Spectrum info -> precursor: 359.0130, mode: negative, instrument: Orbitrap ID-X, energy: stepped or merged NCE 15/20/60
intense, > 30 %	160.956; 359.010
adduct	[M+Cl]-
formula	C15H14Cl2N2O2
smiles	CC(Oc1ccc(Cl)cc1Cl)C(=O)NCc1ccncc1
name	2-(2,4-dichlorophenoxy)-N-(pyridin-4-ylmethyl)propanamide
